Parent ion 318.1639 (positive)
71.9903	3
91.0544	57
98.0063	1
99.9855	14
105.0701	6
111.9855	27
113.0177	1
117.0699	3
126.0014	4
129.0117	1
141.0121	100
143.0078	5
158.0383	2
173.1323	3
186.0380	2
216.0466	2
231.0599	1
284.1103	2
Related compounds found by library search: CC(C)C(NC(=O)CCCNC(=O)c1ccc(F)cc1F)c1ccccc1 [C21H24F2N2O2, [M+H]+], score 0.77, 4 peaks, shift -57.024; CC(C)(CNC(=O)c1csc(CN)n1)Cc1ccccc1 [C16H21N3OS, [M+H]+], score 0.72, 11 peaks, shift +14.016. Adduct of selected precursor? [M+H]+. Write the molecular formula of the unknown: C17H23N3OS. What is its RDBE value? 8. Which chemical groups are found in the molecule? amide, primary amine, benzene ring, thiazole. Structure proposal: CCCC(CCc1ccccc1)NC(=O)c1csc(CN)n1. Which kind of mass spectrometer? Bruker timsTOF Pro 2. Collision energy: 40 eV. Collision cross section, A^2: 176.2.
